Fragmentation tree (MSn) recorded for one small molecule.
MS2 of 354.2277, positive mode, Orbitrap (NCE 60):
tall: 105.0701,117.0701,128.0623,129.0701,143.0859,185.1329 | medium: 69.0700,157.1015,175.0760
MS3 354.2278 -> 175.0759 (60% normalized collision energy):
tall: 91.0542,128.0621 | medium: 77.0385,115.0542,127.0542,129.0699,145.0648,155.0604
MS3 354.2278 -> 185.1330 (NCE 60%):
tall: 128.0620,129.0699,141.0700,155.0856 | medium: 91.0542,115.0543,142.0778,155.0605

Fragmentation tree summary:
C19H32NO5+ -(C8H21NO3)-> C11H11O2+
C19H32NO5+ -(C5H15NO5)-> C14H17+
Q: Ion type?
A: [M+NH4]+
Q: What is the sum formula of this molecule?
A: C19H28O5
Q: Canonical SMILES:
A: C=C1C(=O)OC2CC(C)=C(C(C)CCCO)C(OC(=O)C(C)C)C12
Q: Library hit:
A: 6-O-Isobutyrylbritannilactone
Q: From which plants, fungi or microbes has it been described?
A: Pentanema britannicum, Inula japonica
